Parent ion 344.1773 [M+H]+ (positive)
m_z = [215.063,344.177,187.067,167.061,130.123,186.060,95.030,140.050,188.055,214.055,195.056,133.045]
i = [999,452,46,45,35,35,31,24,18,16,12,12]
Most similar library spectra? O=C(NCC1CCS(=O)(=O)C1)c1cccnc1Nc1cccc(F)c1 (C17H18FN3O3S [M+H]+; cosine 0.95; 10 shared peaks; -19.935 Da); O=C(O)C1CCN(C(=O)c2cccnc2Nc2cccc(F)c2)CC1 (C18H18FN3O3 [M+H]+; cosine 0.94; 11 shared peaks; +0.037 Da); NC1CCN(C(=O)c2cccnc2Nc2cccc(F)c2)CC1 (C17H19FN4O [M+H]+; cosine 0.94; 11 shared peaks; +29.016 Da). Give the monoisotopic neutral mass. 343.1696. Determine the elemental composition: C19H22FN3O2. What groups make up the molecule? amide; aniline nitrogen; benzene ring; pyridine; morpholine; aryl fluoride. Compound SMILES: CC1CN(C(=O)c2cccnc2Nc2cccc(F)c2)CC(C)(C)O1. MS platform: Bruker timsTOF Pro 2. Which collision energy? stepped 20/40/60 eV. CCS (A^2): 187.3.
